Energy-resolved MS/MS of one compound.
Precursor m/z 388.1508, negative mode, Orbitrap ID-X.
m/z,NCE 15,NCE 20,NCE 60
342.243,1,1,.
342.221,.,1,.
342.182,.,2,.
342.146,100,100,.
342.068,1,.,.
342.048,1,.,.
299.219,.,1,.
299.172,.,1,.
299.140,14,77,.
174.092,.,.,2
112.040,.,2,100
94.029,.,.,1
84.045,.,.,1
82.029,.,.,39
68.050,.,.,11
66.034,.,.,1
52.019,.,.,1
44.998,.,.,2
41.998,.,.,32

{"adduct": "[M+HCOO]-", "fragments": "342.146 C18H20N3O4-; 41.998 CNO-", "formula": "C18H21N3O4", "smiles": "O=C(NCc1cn(CCO)c(=O)[nH]c1=O)c1ccc2c(c1)CCCC2"}
